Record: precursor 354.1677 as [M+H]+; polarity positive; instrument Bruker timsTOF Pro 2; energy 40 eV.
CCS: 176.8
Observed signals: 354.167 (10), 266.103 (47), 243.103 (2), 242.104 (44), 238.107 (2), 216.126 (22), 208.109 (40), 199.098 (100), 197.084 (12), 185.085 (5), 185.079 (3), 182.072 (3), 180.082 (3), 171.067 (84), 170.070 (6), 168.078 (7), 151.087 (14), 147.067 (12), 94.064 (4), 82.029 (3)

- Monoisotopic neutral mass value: 353.1600
- What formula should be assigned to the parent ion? C17H20N7O2+
- Which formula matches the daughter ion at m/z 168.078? C7H10N3O2+
- Formula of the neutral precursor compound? C17H19N7O2
- Which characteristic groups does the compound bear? aniline nitrogen; pyridine; pyrrolidine; pyrimidine
- Structure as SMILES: Cn1c(N2CCC(Nc3ncc4cccnc4n3)C2)cc(=O)n(C)c1=O
